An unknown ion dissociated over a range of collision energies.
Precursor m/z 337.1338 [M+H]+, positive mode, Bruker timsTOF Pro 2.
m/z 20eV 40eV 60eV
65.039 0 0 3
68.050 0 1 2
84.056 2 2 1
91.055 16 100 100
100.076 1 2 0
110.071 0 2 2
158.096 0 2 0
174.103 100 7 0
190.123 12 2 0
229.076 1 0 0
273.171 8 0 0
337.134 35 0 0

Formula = C15H20N4O3S
Smiles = COC1CC(c2nncn2C)N(S(=O)(=O)Cc2ccccc2)C1
Name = 3-[(2S,4R)-4-methoxy-1-phenylmethanesulfonylpyrrolidin-2-yl]-4-methyl-4H-1,2,4-triazole
